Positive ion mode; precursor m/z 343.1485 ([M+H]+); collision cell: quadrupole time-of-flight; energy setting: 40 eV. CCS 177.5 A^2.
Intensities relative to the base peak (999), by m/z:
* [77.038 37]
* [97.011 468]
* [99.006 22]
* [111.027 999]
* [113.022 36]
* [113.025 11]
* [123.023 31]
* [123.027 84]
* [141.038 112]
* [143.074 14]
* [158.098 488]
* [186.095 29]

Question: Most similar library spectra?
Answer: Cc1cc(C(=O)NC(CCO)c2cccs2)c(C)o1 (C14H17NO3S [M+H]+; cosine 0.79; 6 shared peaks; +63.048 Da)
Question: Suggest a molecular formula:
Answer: C19H22N2O2S
Question: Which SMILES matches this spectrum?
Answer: CCc1cccc2c(CC(=O)NC(CCO)c3cccs3)c[nH]c12
Question: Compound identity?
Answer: 2-(7-ethyl-1H-indol-3-yl)-N-[3-hydroxy-1-(thiophen-2-yl)propyl]acetamide
